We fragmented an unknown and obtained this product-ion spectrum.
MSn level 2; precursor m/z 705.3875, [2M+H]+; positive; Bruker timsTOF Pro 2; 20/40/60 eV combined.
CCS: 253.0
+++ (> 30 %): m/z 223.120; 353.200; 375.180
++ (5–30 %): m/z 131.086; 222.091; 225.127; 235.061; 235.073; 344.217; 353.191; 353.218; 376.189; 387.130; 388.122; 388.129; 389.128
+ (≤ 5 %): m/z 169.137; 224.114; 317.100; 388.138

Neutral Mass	352.1899
Precursor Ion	C40H49N8O4+
Formula	C20H24N4O2
Name	N-cyclopropyl-1-(oxolan-3-yl)-N-(1,2,3,4-tetrahydronaphthalen-1-yl)-1H-1,2,3-triazole-4-carboxamide
Smiles	O=C(c1cn(C2CCOC2)nn1)N(C1CC1)C1CCCc2ccccc21
